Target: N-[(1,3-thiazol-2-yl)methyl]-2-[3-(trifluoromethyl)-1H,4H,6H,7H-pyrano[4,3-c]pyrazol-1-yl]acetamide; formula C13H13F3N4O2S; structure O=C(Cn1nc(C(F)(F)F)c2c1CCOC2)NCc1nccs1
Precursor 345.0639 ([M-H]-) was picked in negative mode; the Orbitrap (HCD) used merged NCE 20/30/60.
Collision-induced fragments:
major (>30%):
138.997 [C5H3N2OS-]; 161.033 [C6H4F3N2-]; 175.048 [C7H6F3N2-]; 191.043; 345.063 [C13H12F3N4O2S-]
moderate (5-30%):
50.003 [C3N-]; 68.995 [CF3-]; 83.991 [C3H2NS-]; 135.036; 155.042 [C7H5F2N2-]; 173.033 [C7H4F3N2-]; 315.053 [C12H10F3N4OS-]
